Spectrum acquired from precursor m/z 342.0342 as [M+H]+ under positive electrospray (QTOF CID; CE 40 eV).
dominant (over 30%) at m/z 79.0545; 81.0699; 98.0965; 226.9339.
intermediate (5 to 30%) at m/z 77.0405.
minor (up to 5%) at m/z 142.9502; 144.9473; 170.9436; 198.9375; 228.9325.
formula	C14H16BrNO4
groups	carboxylic acid, amide, alcohol, benzene ring, aryl bromide
smiles	O=C(O)c1cc(Br)cc(C(=O)NCC2CCCC2O)c1
